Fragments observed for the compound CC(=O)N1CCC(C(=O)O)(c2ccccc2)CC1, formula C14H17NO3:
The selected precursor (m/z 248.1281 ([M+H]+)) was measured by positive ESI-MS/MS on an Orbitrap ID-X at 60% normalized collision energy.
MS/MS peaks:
strong (>30%): 128.0623 [C10H8+] 56.0495 [C3H6N+] 43.0179 [C2H3O+] 42.0339 [C2H4N+]
medium (5-30%): 143.0859 [C11H11+] 131.0858 [C10H11+] 91.0543 [C7H7+] 72.0443 [C3H6NO+]
